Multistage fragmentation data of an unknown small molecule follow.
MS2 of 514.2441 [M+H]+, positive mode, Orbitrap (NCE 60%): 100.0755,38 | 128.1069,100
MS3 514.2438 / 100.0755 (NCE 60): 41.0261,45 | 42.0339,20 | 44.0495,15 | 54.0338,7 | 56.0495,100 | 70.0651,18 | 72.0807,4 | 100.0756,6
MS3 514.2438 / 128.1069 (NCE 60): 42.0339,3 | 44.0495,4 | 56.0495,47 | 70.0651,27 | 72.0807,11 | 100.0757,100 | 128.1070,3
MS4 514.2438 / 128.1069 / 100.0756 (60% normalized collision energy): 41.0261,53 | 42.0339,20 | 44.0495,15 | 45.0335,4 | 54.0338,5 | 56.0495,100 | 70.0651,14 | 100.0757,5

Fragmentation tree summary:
C29H32N5O4+, minus C24H22N4O3 gives C5H10NO+
C29H32N5O4+, minus C22H18N4O3 gives C7H14NO+, minus C2H4 gives C5H10NO+
Formula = C29H31N5O4
Smiles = COc1cc2c(Nc3ccc(NC(=O)c4ccccc4)cc3)ncnc2cc1OCCCN1CCOCC1
